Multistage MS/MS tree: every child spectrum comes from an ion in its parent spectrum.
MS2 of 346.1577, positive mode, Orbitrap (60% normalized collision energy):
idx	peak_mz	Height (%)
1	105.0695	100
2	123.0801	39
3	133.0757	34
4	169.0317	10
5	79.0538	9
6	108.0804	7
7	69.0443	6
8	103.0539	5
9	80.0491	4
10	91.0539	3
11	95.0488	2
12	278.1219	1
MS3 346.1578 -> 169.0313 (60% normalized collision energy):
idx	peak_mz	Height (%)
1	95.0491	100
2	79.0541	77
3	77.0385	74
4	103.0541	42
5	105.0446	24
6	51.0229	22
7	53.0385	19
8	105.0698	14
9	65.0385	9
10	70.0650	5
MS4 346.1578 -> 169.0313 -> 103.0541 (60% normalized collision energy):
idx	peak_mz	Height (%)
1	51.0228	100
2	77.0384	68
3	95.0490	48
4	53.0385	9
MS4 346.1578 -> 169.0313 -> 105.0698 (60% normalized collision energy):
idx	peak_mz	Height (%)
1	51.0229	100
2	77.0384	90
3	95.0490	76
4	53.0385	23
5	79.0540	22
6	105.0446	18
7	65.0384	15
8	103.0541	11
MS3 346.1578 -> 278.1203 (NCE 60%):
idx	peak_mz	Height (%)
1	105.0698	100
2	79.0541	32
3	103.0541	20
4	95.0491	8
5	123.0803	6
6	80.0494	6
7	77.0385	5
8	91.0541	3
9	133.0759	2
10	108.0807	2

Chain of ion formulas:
C18H24N3O2S+ -(C10H15N3)-> C8H9O2S+ -(H2O2S)-> C8H7+
C18H24N3O2S+ -(C10H15N3)-> C8H9O2S+ -(O2S)-> C8H9+
C18H24N3O2S+ -(C3H4N2)-> C15H20NO2S+
Adduct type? [M+H]+
Which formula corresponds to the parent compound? C18H23N3O2S
Which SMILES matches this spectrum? c1cc(C)cc(C)c1S(=O)(=O)N1C2CCC1CC(n1ccnc1)C2
